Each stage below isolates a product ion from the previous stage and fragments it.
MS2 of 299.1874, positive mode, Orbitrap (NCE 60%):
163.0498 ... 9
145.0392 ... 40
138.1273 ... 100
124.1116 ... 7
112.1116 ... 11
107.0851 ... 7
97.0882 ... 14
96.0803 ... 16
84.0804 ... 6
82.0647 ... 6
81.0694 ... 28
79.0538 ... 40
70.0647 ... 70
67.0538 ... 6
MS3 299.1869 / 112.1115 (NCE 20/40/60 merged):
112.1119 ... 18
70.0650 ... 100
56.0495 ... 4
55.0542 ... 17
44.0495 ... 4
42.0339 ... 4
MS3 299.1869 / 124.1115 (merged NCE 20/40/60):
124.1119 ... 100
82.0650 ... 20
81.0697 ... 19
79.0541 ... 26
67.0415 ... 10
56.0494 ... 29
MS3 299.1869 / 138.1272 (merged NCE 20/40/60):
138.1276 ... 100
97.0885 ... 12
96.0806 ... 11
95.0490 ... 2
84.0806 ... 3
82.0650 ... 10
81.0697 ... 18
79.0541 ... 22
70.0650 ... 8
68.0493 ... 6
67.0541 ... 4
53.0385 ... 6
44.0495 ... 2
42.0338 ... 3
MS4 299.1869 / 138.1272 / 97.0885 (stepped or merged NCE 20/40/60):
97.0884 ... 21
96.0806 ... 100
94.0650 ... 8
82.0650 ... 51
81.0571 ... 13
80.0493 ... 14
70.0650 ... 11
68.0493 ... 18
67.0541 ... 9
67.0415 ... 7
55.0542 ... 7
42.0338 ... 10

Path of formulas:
C17H23N4O+, minus C10H9N3O gives C7H14N+
C17H23N4O+, minus C9H9N3O gives C8H14N+
C17H23N4O+, minus C8H7N3O gives C9H16N+, minus C3H5 gives C6H11N+
- Which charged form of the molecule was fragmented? [M+H]+
- Candidate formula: C17H22N4O
- SMILES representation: n1[nH]c2ccccc2c1C(=O)NC1CC2CCCC(C1)N2C
